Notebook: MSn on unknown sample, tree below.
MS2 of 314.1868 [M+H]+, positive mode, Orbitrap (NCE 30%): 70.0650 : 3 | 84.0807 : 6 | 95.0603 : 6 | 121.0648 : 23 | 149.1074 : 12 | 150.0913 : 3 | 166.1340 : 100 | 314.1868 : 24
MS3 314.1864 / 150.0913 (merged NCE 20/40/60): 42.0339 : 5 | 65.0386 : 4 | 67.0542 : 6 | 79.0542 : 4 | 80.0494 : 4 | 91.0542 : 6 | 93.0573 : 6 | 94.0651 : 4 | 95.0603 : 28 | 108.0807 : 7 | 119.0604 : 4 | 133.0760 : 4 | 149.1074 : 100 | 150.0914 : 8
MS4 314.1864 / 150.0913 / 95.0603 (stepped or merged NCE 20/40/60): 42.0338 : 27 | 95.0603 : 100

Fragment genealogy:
C18H24N3O2+, minus C9H12N2O gives C9H12NO+
Formula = C18H23N3O2
Smiles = C1CCN(C(=O)Cc2ccc(OC)cc2)CC1c1cnn(C)c1
